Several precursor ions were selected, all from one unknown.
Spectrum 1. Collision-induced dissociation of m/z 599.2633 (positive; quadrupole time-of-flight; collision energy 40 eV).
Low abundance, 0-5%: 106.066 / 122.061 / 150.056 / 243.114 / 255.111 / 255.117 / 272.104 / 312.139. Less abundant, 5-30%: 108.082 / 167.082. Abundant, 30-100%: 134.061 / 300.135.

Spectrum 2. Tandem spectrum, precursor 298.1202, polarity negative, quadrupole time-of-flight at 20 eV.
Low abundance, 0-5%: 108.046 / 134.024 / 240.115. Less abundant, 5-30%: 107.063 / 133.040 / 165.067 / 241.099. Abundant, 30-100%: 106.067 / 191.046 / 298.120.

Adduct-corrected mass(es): 299.1280 from 599.2633 as [2M+H]+, 299.1275 from 298.1202 as [M-H]-.
Elemental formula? C16H17N3O3. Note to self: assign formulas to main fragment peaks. from the [2M+H]+ precursor, 300.135 C16H18N3O3+; 167.082 C8H11N2O2+; 150.056 C8H8NO2+; 134.061 C8H8NO+; 108.082 C7H10N+. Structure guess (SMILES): NC(=O)COc1cccc(NC(=O)c2cc[nH]c2C2CC2)c1.
